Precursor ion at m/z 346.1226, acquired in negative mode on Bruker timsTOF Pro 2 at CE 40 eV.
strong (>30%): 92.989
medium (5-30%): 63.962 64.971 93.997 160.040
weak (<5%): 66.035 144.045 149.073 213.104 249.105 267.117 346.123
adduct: [M-H]-
formula: C17H21N3O3S
smiles: CNS(=O)(=O)Cc1cccc(CNC(=O)c2cccn2C2CC2)c1
